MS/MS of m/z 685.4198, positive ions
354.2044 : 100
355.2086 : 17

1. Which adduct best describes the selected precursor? [2M+Na]+
2. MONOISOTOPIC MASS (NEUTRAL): 331.2147
3. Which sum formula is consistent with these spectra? C20H29NO3
4. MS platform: Bruker timsTOF Pro 2
5. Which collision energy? 20 eV
6. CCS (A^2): 248.5
